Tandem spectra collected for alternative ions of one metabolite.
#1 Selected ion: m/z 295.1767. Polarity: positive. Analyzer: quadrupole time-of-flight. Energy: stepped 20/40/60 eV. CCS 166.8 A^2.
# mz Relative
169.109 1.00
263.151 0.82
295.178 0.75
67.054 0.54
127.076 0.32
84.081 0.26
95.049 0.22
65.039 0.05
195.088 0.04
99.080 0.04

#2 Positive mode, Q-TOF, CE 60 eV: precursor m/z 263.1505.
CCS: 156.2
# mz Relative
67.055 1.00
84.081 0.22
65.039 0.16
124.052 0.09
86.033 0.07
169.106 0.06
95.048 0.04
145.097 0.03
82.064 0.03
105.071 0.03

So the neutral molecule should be 294.1694 from 295.1767 as [M+H]+; 294.1694 from 263.1505 as [M+H-CH3OH]+.
So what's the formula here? C14H22N4O3. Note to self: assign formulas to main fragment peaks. from the [M+H-CH3OH]+ precursor, 124.052 C5H6N3O+; 86.033 C2H4N3O+; 84.081 C5H10N+; 67.055 C5H7+; 65.039 C5H5+. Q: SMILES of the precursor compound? COC1CCC(C(=O)N2CCC(n3cn[nH]c3=O)CC2)C1.
